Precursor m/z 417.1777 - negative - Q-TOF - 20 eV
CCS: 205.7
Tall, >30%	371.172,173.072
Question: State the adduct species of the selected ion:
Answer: [M+HCOO]-
Question: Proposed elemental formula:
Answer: C19H24N4O4
Question: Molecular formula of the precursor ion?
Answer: C20H25N4O6-
Question: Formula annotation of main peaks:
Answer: 371.172 C19H23N4O4-, 173.072 C10H9N2O-
Question: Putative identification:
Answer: ethyl 4-[2-(3-methyl-4-oxo-3,4-dihydrophthalazin-1-yl)acetamido]piperidine-1-carboxylate
Question: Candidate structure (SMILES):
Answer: CCOC(=O)N1CCC(NC(=O)Cc2nn(C)c(=O)c3ccccc23)CC1
